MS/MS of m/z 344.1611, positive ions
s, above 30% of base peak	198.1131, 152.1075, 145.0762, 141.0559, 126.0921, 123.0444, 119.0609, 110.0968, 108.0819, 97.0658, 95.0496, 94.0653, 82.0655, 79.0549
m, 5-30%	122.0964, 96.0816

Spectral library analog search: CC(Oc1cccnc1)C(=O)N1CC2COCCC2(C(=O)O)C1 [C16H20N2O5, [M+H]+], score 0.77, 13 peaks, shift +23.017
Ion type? [M+H]+
Based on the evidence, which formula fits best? C18H21N3O4
Propose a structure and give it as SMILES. CC(C(=O)N1CC2COCCC2(C(=O)O)C1)n1cnc2ccccc21
Which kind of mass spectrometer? Bruker timsTOF Pro 2
Collision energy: 60 eV
CCS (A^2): 183.9
